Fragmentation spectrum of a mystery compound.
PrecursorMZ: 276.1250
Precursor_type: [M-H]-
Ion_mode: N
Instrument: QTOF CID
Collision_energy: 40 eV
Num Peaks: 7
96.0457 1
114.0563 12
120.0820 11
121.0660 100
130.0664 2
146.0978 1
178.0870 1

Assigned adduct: [M-H]-. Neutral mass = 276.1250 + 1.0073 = 277.1323 Da.
Formula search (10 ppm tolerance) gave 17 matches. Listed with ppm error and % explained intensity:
C15H19NO4 +3.1 ppm, 100%
C13H16FN5O -5.8 ppm, 100%
C8H16FN7O3 +8.7 ppm, 100%
Tie-break: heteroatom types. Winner C15H19NO4 (+3.1 ppm, RDBE 7); runner-up C13H16FN5O needs more element kinds.
Given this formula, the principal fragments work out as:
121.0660 C8H9O-, loss of C7H9NO3
120.0820 C8H10N-, loss of C7H8O4
114.0563 C5H8NO2-, loss of C10H10O2
These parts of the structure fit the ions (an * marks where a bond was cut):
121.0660 *Oc1cc(C)ccc1C
114.0563 *NC1CC(C(=O)O)C1
So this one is (1s,3s)-3-[2-(2,5-dimethylphenoxy)acetamido]cyclobutane-1-carboxylic acid, C15H19NO4, with SMILES C(=O)(COc1cc(C)ccc1C)NC1CC(C(=O)O)C1.
